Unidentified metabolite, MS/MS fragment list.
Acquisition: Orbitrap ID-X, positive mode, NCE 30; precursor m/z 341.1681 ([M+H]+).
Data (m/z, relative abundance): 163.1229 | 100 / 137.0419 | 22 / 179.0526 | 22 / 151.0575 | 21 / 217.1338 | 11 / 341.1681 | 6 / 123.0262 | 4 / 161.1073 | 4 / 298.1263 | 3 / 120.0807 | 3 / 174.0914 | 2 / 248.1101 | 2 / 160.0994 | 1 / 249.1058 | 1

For [M+H]+ the neutral molecule weighs 341.1681 - 1.0073 = 340.1608.
Only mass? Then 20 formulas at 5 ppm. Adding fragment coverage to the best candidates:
C12H20N8O4 +0.2 ppm, 92%
C20H24N2OS -0.3 ppm, 100%
C10H22F2N8OS +0.8 ppm, 85%
C17H25FN2O2S -3.7 ppm, 98%
C13H21FN8S +4.2 ppm, 79%
Result: C20H24N2OS (-0.3 ppm, RDBE 10). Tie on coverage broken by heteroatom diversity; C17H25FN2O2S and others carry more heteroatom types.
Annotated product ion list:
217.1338 C13H17N2O+, loss of C7H8S
179.0526 C10H11OS+, loss of C10H14N2
163.1229 C10H15N2+, loss of C10H10OS
161.1073 C10H13N2+, loss of C10H12OS
151.0575 C9H11S+, loss of C11H14N2O
137.0419 C8H9S+, loss of C12H16N2O
123.0262 C7H7S+, loss of C13H18N2O
Substructure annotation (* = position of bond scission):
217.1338 *CCC(=O)N1CCN(c2ccccc2)CC1
179.0526 *C(=O)CCSc1ccc(C)cc1
163.1229 *N1CCN(c2ccccc2)CC1
161.1073 *N1CCN(c2ccccc2)CC1
The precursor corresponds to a C20H24N2OS species with structure Cc1ccc(SCCC(=O)N2CCN(c3ccccc3)CC2)cc1.
